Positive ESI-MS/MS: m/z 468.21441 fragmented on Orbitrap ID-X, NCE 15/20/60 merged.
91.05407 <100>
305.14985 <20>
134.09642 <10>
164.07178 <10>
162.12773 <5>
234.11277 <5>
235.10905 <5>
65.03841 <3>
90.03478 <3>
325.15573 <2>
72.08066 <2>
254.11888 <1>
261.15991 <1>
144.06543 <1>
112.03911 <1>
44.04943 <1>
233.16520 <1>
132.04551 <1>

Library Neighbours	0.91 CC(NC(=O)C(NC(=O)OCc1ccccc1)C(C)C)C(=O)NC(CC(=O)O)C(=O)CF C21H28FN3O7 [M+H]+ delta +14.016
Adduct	[M+H]+
Neutral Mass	467.2068
Formula	C22H30FN3O7
Fragments	305.14985 C16H21N2O4+, 234.11277 C13H16NO3+, 164.07178 C6H11FNO3+, 162.12773 C11H16N+, 91.05407 C7H7+
Rdbe	9
Class	Peptidomimetics / Hybrid peptides
Smiles	COC(=O)CC(NC(=O)C(C)NC(=O)C(NC(=O)OCc1ccccc1)C(C)C)C(=O)CF
